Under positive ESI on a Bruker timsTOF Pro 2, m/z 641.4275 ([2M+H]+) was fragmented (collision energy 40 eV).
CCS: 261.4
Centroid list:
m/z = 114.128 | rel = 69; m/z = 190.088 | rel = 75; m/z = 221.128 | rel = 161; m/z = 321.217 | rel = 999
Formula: C18H28N2O3
Smiles: N(C(=O)c1ccc(C(=O)N(C)C(CO)C(C)(C)C)cc1)C(C)C
Name: N1-(1-hydroxy-3,3-dimethylbutan-2-yl)-N1-methyl-N4-(propan-2-yl)benzene-1,4-dicarboxamide
